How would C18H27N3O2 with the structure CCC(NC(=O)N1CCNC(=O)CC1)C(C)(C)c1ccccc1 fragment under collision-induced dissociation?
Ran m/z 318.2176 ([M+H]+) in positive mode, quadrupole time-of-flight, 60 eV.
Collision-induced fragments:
73.0772	9	C3H9N2+
77.0399	14	C6H5+
79.0554	19	C6H7+
86.0611	79	C4H8NO+
91.0553	21
99.0560	19	C4H7N2O+
103.0550	12	C8H7+
105.0707	100	C8H9+
Collision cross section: 255.4
